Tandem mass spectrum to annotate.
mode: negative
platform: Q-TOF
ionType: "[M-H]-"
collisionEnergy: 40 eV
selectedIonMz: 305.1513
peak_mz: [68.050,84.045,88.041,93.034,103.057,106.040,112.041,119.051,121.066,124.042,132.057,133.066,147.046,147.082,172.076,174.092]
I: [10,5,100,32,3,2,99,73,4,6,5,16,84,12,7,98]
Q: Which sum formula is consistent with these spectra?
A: C16H22N2O4
Q: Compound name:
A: 3-(2-hydroxyphenyl)-N-[1-(morpholin-4-yl)-1-oxopropan-2-yl]propanamide
Q: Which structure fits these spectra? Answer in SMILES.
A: CC(NC(=O)CCc1ccccc1O)C(=O)N1CCOCC1
